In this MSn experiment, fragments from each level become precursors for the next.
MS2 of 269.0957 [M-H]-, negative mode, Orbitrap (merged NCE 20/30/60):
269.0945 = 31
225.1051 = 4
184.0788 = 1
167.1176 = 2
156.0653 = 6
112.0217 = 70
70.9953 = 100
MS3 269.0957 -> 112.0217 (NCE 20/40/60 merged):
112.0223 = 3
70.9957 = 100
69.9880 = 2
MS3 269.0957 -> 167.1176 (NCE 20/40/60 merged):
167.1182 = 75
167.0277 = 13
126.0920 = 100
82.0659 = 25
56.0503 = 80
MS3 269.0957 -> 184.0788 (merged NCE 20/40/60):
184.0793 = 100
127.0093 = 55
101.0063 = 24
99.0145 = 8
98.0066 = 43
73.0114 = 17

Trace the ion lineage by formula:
C12H17N2O3S- -(C7H11NO3)-> C5H6NS-
1. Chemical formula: C12H18N2O3S
2. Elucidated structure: CCC(C)C(NC(=O)c1sc(C)nc1C)C(=O)O
